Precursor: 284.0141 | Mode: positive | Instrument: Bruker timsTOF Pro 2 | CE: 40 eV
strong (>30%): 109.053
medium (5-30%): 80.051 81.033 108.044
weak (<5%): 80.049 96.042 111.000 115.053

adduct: [M+H]+
formula: C12H10ClNO3S
groups: phenol, aniline nitrogen, sulfonamide, benzene ring, aryl chloride
smiles: O=S(=O)(Nc1cccc(O)c1)c1ccc(Cl)cc1
name: 4-chloro-N-(3-hydroxyphenyl)benzene-1-sulfonamide
